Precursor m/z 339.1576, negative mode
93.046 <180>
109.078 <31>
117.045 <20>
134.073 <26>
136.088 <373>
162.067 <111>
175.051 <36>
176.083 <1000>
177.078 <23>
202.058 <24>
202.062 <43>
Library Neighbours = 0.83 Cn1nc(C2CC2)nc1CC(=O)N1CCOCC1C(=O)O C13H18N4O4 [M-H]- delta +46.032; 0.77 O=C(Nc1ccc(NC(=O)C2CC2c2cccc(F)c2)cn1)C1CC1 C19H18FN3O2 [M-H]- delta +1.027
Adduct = [M-H]-
Formula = C17H20N6O2
Precursor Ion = C17H19N6O2-
Fragments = 176.083 C9H10N3O-, 136.088 C7H10N3-, 93.046 C5H5N2-
Smiles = Cc1nc2cc(=O)[nH]n2c(C)c1CC(=O)NC1CC(c2ncc[nH]2)C1
Instrument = Bruker timsTOF Pro 2
Collision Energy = 40 eV
Ccs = 181.6
